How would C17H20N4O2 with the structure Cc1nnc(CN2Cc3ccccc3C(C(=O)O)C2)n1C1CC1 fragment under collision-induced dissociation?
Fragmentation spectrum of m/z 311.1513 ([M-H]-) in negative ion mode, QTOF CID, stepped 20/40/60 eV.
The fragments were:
Strong: 96.0557 [C4H6N3-] 227.1298 [C13H15N4-]
Medium: 136.0883 [C7H10N3-]
Weak: 81.0454 [C4H5N2-] 107.0356 [C4H3N4-]
Collision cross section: 175.6
